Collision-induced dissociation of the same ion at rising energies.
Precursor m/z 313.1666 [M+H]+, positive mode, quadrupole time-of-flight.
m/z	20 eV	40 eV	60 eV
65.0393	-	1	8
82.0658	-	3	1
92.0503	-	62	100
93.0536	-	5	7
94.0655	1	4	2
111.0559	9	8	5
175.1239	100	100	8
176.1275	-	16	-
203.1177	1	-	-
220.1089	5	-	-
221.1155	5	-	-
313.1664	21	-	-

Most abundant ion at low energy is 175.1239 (C11H15N2+); at high energy it is 92.0503 (C6H6N+).
FRAGMENTS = 175.1239 C11H15N2+; 92.0503 C6H6N+
FORMULA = C17H20N4O2
SMILES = O=C(Nc1ncccc1O)C1CCCCN1Cc1cccnc1
